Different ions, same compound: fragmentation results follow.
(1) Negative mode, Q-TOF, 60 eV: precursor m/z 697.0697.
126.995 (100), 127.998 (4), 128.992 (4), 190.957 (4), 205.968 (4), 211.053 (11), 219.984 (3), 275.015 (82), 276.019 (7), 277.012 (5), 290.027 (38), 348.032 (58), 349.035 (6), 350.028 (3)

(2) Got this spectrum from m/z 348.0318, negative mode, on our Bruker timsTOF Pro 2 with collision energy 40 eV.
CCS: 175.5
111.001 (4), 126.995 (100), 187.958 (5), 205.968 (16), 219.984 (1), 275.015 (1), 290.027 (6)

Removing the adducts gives 349.0385 from 697.0697 as [2M-H]-; 349.0391 from 348.0318 as [M-H]-.
Q: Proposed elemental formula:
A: C13H16ClNO6S
Q: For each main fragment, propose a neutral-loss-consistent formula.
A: from the [M-H]- precursor, 290.027 C11H13ClNO4S-, 205.968 C6H5ClNO3S-, 187.958 C6H3ClNO2S-, 126.995 C6H4ClO-, 111.001 C6H4Cl-
Q: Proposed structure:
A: O=C(O)CNS(=O)(=O)c1cc(Cl)ccc1OCC1CCOC1
